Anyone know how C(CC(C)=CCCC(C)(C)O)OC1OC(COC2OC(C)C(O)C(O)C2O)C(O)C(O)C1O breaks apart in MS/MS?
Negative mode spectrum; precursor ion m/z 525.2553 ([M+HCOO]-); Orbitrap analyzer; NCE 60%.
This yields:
59.0135 -- 100 / 73.0292 -- 46 / 71.0135 -- 26 / 44.9979 -- 25 / 101.0242 -- 24 / 115.0399 -- 17 / 131.0348 -- 15 / 89.0241 -- 13 / 85.0292 -- 12 / 87.0085 -- 12 / 143.0349 -- 11 / 87.0449 -- 7 / 113.0242 -- 4 / 103.0396 -- 4 / 69.0343 -- 4 / 125.0242 -- 3 / 205.0705 -- 3
